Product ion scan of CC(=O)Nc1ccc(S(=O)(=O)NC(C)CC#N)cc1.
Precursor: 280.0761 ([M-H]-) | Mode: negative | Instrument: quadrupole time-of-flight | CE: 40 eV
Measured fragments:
91.0430:20 92.0510:35 118.0297:115 133.0534:999 134.0245:78 149.0480:236 197.0130:30 239.0520:27
CCS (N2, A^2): 165.0
